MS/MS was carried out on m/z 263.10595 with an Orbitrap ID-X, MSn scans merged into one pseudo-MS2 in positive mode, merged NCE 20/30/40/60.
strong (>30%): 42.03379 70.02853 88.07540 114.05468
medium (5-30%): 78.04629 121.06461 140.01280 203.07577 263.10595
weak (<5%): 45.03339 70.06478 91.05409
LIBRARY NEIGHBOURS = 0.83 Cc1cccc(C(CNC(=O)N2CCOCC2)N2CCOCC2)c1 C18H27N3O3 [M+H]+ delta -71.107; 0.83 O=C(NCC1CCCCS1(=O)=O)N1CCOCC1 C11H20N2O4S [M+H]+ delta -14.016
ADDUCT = [M+H]+
CANDIDATE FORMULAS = C10H18N2O4S (-0.2 ppm), C13H14F4O (+2.3 ppm), C18H14O2 (-2.7 ppm), C9H16FN4O2P (-3.1 ppm), C7H16F2N2O6 (+3.9 ppm); 11 CHNOPSFCl formulas within 5 ppm
FORMULA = C10H18N2O4S
SMILES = O=C(NC1CCCS(=O)(=O)C1)N1CCOCC1
